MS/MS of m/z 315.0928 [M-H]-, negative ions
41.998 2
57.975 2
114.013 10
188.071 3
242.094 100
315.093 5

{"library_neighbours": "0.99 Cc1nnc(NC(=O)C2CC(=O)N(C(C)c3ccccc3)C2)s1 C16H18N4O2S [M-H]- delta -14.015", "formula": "C15H16N4O2S", "rdbe": "10", "smiles": "O=C(Nc1nnc(C)s1)C1CC(=O)N(Cc2ccccc2)C1", "name": "1-benzyl-N-(5-methyl-1,3,4-thiadiazol-2-yl)-5-oxo-3-pyrrolidinecarboxamide", "instrument": "Orbitrap ID-X", "collision_energy": "NCE 45%"}
